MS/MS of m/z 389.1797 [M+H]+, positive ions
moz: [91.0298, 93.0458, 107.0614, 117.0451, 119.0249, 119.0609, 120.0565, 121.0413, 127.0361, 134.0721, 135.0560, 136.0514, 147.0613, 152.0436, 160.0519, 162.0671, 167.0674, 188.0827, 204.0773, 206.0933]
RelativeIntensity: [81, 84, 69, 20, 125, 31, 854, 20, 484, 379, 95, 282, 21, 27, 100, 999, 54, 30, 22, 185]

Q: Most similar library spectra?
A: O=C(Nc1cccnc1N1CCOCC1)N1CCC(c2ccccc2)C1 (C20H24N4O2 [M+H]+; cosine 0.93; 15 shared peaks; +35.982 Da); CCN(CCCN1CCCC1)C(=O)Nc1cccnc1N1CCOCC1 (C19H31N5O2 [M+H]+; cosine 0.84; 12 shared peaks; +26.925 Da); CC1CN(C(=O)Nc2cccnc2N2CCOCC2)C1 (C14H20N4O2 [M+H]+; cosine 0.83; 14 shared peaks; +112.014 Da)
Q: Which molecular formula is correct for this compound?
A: C20H22F2N4O2
Q: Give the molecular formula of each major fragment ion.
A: 206.0933 C10H12N3O2+; 167.0674 C10H9F2+; 127.0361 C7H5F2+; 119.0609 C7H7N2+
Q: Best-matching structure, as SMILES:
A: O=C(Nc1cccnc1N1CCOCC1)N1CC(Cc2ccc(F)cc2F)C1
Q: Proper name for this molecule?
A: 3-[(2,4-difluorophenyl)methyl]-N-[2-(morpholin-4-yl)pyridin-3-yl]azetidine-1-carboxamide
Q: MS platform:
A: Bruker timsTOF Pro 2
Q: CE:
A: 60 eV
Q: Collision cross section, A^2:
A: 191.9
